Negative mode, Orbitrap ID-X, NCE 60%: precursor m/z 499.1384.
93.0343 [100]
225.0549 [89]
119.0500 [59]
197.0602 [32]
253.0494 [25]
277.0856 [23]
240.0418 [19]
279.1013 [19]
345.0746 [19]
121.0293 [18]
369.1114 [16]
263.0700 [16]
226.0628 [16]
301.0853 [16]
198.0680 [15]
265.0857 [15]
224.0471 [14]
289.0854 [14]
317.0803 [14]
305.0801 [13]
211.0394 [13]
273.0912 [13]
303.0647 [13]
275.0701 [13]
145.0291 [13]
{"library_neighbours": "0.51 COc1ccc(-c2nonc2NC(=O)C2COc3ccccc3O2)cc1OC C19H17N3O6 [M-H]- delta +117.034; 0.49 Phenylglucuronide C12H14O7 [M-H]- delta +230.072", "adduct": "[M+HCOO]-", "candidate_formulas": "C18H32Cl2N4OS2 (+1.6 ppm), C28H22O6 (-3.2 ppm), C21H27F5OS2 (-4.7 ppm); 149 CHNOPSFCl formulas within 5 ppm", "formula": "C28H22O6", "precursor_ion": "C29H23O8-", "fragments": "253.0494 C15H9O4-, 225.0549 C14H9O3-, 197.0602 C13H9O2-, 119.0500 C8H7O-, 93.0343 C6H5O-", "np_class": "Shikimates and Phenylpropanoids / Stilbenoids / Oligomeric stibenes", "smiles": "Oc1ccc(C=Cc2cc(O)cc3c2C(c2cc(O)cc(O)c2)C(c2ccc(O)cc2)O3)cc1", "name": "Epsilon-viniferin"}
